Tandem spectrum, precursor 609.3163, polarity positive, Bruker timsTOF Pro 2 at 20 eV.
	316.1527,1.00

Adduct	[2M+Na]+
Formula	C16H23NO4
Fragments	316.1527 C16H23NNaO4+
